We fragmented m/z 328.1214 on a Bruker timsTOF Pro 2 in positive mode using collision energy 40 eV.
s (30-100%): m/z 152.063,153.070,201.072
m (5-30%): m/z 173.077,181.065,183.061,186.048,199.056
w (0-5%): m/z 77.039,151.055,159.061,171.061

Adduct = [M+H]+
Formula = C16H14FN5O2
Smiles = O=C(Cn1cnnn1)NCc1ccccc1Oc1ccccc1F
